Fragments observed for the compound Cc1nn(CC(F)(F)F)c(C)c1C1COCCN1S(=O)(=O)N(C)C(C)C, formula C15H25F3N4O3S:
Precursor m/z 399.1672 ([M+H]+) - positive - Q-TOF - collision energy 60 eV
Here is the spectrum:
78.0007  245 (CH4NOS+) / 84.0443  191 (C4H6NO+) / 93.9959  228 (CH4NO2S+) / 109.0762  384 (C6H9N2+) / 122.0737  186 / 124.0369  295 / 136.0876  221 / 150.0533  446 / 150.1031  247 (C8H12N3+) / 178.0714  207 / 179.0790  451 (C7H10F3N2+) / 180.1130  469 (C9H14N3O+) / 190.0602  421 / 191.0777  393 / 204.0747  999 (C8H9F3N3+) / 205.0902  603 / 206.0909  341 (C8H11F3N3+) / 207.0743  211 (C8H10F3N2O+) / 218.0901  194 (C9H11F3N3+) / 248.1010  181 (C10H13F3N3O+)
